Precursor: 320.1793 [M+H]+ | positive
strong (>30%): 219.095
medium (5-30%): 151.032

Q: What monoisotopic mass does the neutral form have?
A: 319.1718
Q: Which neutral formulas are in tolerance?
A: C17H25N3OS (+0.6 ppm), C14H26FN3O2S (-3.0 ppm), C12H20F3N7 (-3.8 ppm); 10 CHNOPSFCl formulas within 5 ppm
Q: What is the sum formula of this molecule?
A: C17H25N3OS
Q: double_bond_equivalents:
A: 7
Q: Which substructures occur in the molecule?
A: amide; aniline nitrogen; benzene ring; piperidine
Q: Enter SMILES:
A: c1(N2CCCCC2)ccccc1NC(=S)NC(=O)CCCC
Q: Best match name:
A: N-pentanoyl-N'-[2-(1-piperidinyl)phenyl]thiourea
Q: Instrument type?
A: Orbitrap ID-X
Q: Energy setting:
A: NCE 30
